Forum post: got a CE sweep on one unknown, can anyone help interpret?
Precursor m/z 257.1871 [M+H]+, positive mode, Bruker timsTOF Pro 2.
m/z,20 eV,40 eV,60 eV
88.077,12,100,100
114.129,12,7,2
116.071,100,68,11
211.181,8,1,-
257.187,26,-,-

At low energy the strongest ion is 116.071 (C5H10NO2+), but at high energy 88.077 (C4H10NO+) outgrows it.
{"fragments": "116.071 C5H10NO2+; 114.129 C7H16N+; 88.077 C4H10NO+", "formula": "C13H24N2O3", "name": "2-{[2-(2,6-dimethylpiperidin-1-yl)-2-oxoethyl](methyl)amino}propanoic acid", "smiles": "CC(C(=O)O)N(C)CC(=O)N1C(C)CCCC1C"}
